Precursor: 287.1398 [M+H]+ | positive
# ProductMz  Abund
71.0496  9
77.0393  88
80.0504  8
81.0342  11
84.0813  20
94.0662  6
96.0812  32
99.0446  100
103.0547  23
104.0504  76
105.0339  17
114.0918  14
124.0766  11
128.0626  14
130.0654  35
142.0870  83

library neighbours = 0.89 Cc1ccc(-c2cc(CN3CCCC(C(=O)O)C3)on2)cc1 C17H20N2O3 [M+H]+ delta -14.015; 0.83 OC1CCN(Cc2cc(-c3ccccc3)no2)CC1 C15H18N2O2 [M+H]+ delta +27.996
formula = C16H18N2O3
name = 1-[(3-phenyl-1,2-oxazol-5-yl)methyl]piperidine-3-carboxylic acid
smiles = O=C(O)C1CCCN(Cc2cc(-c3ccccc3)no2)C1
instrument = Bruker timsTOF Pro 2
collision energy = 60 eV
ccs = 172.8
